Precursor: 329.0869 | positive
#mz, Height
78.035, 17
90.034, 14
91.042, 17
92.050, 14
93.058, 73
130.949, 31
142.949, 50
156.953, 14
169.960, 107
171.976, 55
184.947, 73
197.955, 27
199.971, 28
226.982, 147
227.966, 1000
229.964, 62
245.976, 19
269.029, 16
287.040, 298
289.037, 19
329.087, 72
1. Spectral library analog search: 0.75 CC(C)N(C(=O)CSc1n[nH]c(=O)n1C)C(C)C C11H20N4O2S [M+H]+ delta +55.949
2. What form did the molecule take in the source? [M+H]+
3. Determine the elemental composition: C14H21BrN2O2
4. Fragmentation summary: 287.040 C11H16BrN2O2+; 227.966 C8H7BrNO2+; 226.982 C8H8BrN2O+; 184.947 C6H4BrNO+; 169.960 C6H5BrN+
5. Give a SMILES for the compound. Cc1c(Br)cc(C(=O)N(C(C)C)C(C)C)c(=O)n1C
6. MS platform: Bruker timsTOF Pro 2
7. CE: 20/40/60 eV combined
8. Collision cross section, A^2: 166.4
